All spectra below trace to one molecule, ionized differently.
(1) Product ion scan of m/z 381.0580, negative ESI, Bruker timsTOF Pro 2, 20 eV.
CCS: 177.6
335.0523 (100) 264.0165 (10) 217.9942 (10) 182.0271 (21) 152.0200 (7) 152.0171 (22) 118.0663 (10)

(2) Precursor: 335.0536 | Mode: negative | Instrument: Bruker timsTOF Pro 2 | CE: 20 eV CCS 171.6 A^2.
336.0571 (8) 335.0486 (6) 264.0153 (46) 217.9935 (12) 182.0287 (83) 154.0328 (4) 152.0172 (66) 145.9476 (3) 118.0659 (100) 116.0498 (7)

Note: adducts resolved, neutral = 336.0598 from 381.0580 as [M+HCOO]-, 336.0609 from 335.0536 as [M-H]-.
Determine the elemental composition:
C15H16N2O3S2
Give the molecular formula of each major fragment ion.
from the [M-H]- precursor, 264.0153 C12H10NO2S2-, 217.9935 C7H8NO3S2-, 182.0287 C8H8NO2S-, 152.0172 C7H6NOS-, 118.0659 C8H8N-
Annotated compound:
N-{[5-(2,3-dihydro-1H-indole-1-sulfonyl)thiophen-2-yl]methyl}acetamide
Assigned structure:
CC(=O)NCc1ccc(S(=O)(=O)N2CCc3ccccc32)s1
